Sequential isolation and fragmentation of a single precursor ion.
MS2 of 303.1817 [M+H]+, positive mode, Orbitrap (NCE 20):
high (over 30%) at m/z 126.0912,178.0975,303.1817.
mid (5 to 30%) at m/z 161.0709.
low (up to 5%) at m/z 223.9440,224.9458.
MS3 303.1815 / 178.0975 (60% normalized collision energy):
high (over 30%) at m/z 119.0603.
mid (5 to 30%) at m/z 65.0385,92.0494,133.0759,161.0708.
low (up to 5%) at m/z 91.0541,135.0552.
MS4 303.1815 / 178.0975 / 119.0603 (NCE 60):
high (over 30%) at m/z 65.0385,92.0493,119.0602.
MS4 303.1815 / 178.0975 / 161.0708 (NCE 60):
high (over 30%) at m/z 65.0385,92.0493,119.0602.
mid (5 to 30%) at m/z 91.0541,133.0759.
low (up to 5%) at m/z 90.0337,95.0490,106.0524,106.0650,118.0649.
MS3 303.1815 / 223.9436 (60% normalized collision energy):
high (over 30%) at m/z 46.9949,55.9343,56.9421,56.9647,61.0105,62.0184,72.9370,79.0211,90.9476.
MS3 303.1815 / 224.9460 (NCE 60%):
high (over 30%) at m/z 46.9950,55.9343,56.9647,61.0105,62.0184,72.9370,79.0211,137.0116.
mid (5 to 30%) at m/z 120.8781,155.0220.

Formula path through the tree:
C16H23N4O2+, minus C7H11NO gives C9H12N3O+, minus C2H5NO gives C7H7N2+
C16H23N4O2+, minus C7H11NO gives C9H12N3O+, minus H3N gives C9H9N2O+
{"formula": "C16H22N4O2", "smiles": "O=C(CCC1CCNC1)NCCn1c(=O)[nH]c2ccccc21"}
